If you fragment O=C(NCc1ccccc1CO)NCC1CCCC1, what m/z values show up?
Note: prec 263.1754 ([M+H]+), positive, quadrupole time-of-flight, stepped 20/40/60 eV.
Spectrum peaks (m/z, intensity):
BIG PEAKS, above 30% of base peak: m/z 120.0811 [C8H10N+]
MID-SIZE PEAKS, 5-30%: m/z 93.0701 [C7H9+], 245.1646 [C15H21N2O+], 91.0544 [C7H7+], 77.0388 [C6H5+]
SMALL PEAKS, below 5%: m/z 146.0596 [C9H8NO+], 121.0648 [C8H9O+]
CCS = 166.2
